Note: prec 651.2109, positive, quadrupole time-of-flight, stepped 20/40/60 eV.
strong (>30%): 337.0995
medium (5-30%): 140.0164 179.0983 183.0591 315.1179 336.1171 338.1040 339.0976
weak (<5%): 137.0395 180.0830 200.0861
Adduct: [2M+Na]+
Formula: C14H19FN2O3S
Rdbe: 6
Groups: amide, sulfonamide, benzene ring, piperidine, aryl fluoride
Smiles: Fc1ccc(C)cc1C(=O)N1CCCC(CS(N)(=O)=O)C1
